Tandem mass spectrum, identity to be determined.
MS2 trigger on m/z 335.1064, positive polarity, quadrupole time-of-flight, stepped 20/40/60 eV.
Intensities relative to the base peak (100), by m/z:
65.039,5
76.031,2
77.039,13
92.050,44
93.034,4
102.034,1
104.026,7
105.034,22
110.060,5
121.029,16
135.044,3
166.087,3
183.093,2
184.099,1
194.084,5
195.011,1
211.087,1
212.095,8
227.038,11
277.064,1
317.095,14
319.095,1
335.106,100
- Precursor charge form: [M+H]+
- How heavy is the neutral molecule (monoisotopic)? 334.0987
- Determine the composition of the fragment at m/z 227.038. C10H11O4S+
- Proposed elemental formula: C16H18N2O4S
- Compute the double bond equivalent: 9
- What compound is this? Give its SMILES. COCCS(=O)(=O)c1ccc(C(=O)Nc2cccc(C)n2)cc1
